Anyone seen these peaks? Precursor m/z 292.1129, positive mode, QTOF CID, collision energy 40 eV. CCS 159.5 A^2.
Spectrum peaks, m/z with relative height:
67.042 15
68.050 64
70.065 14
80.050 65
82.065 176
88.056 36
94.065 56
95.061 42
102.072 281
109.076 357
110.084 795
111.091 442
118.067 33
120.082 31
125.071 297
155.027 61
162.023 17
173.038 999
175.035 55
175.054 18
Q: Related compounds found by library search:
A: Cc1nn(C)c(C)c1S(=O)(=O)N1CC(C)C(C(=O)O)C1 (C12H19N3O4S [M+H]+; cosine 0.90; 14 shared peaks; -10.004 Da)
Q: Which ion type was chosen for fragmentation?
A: [M+H]+
Q: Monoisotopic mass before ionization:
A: 291.1053
Q: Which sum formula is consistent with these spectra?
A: C11H18FN3O3S
Q: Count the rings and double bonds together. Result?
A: 4
Q: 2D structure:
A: Cc1nn(C)c(C)c1S(=O)(=O)N1CC(F)CC1CO
